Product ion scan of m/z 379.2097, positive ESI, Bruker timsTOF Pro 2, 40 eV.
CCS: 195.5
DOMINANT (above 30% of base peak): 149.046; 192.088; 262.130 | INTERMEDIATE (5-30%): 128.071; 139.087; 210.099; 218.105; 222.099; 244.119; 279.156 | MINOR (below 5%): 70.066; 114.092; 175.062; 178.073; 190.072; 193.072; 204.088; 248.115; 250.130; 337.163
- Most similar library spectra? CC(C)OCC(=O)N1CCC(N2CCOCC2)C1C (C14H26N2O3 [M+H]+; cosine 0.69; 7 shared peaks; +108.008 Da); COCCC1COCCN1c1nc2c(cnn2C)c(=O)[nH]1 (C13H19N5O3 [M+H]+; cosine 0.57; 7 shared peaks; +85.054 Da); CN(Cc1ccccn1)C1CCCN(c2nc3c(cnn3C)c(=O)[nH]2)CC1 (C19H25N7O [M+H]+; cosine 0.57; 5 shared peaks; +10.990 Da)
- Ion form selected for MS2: [M+H]+
- Monoisotopic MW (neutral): 378.2016
- Which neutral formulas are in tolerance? C15H31N4O5P (-2.1 ppm), C17H31F5OS (+2.2 ppm), C17H26N6O4 (+2.3 ppm), C14H30ClF3N4O2 (+3.9 ppm), C19H32F2O3S (-4.2 ppm); 53 CHNOPSFCl formulas within 10 ppm
- Formula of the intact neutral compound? C17H26N6O4
- Formula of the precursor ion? C17H27N6O4+
- Proposed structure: CC(C)OCC(=O)NCC1(C)CN(c2nc3c(cnn3C)c(=O)[nH]2)CCO1
